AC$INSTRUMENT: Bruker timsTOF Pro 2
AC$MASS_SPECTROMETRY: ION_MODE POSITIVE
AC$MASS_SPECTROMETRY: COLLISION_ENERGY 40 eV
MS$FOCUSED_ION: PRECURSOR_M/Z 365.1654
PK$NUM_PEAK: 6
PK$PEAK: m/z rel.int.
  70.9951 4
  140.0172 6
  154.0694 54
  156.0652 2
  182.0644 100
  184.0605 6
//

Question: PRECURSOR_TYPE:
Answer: [M+H]+
Question: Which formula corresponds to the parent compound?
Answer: C17H24N4O3S
Question: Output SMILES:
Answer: C1(OC)CC(c2nnc(C)o2)N(C(=O)c2sc(CC(C)C)nc2C)C1
